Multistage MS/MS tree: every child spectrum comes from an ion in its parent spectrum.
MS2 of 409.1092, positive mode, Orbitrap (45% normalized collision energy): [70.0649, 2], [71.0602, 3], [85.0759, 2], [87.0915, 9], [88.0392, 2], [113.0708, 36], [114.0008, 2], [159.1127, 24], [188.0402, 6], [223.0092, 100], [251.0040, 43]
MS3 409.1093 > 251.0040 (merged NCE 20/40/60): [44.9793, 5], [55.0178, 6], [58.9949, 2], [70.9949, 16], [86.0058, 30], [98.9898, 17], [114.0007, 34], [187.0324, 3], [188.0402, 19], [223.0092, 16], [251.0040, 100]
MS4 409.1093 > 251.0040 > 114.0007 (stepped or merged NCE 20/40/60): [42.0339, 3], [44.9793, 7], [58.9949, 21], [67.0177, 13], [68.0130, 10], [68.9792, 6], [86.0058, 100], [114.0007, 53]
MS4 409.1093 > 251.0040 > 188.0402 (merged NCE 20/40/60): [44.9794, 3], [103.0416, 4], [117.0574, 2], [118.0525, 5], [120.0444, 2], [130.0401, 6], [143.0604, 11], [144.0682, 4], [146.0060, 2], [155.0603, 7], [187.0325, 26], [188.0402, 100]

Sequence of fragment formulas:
C18H22ClN4O3S+ -(C7H14N2O2)-> C11H8ClN2OS+ -(CClO)-> C10H8N2S+
Which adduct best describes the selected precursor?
[M+H]+
Write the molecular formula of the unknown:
C18H21ClN4O3S
Deduced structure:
CCOC(=O)N1CCN(C(=O)Cc2csc(Nc3cccc(Cl)c3)n2)CC1
